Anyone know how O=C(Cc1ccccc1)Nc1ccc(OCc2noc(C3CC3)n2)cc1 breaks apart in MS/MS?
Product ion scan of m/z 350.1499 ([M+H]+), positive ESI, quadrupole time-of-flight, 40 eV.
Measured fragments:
above 30% of base peak | 91.0552	147.0561	164.0826
5-30% | 94.0663	95.0612	119.0611	122.0608	123.0569
Collision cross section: 193.4
